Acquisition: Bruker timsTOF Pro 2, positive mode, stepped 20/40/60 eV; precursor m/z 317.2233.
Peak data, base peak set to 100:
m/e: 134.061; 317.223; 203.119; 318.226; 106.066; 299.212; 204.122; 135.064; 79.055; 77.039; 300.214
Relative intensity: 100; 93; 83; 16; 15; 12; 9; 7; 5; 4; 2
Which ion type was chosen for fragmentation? [M+H]+. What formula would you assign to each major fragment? 299.212 C19H27N2O+; 203.119 C12H15N2O+; 134.061 C8H8NO+; 106.066 C7H8N+; 79.055 C6H7+; 77.039 C6H5+. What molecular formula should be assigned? C19H28N2O2. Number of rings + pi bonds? 7. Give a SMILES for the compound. CC1(O)CCCCC1C1CCCN1Cc1cccc(C(N)=O)c1.
